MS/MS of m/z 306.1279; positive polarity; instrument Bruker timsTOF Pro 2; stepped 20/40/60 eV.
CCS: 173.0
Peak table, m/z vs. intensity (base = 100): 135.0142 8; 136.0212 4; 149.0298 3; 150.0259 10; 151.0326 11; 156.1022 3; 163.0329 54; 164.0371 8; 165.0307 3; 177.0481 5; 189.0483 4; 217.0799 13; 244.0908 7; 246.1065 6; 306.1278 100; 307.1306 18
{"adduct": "[M+H]+", "formula": "C15H19N3O2S", "groups": "amide; methoxy; aniline nitrogen; pyridine; piperidine; thiophene", "smiles": "COCC(=O)N1CCC(Nc2ccnc3ccsc23)CC1"}
